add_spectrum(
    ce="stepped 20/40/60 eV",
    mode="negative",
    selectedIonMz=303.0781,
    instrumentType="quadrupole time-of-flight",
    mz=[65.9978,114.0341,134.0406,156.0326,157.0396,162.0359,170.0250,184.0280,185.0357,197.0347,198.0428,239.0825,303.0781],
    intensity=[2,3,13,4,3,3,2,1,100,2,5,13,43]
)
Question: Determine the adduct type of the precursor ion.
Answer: [M-H]-
Question: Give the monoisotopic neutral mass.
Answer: 304.0859
Question: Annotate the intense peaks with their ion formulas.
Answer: 239.0825 C14H11N2O2-, 185.0357 C10H5N2O2-, 134.0406 C8H5FN-
Question: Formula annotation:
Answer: C15H13FN2O4
Question: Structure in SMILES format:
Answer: O=C(O)C1CCN(C(=O)c2ncoc2-c2ccccc2F)C1
Question: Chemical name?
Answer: 1-[5-(2-fluorophenyl)-1,3-oxazole-4-carbonyl]pyrrolidine-3-carboxylic acid
